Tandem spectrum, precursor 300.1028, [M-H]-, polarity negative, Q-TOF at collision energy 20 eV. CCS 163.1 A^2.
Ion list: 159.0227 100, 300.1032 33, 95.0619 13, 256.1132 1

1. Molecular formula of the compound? C12H19N3O4S
2. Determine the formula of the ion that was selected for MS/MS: C12H18N3O4S-
3. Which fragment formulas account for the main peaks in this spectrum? 159.0227 C5H7N2O2S-, 95.0619 C5H7N2-
4. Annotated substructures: carboxylic acid, sulfonamide, piperidine, pyrazole
5. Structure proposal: Cc1cnn(C)c1S(=O)(=O)N1CCCC(C)C1C(=O)O
